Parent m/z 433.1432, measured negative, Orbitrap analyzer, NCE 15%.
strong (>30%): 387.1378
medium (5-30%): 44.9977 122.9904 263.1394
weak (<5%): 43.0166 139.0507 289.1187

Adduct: [M+HCOO]-
Neutral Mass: 388.1457
Precursor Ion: C21H25N2O6S-
Formula: C20H24N2O4S
Groups: amide; alcohol; methoxy; benzene ring; pyrrolidine; thiophene
Smiles: C(O)(CNC(=O)C1CCCN1C(=O)Cc1cccs1)c1ccc(OC)cc1
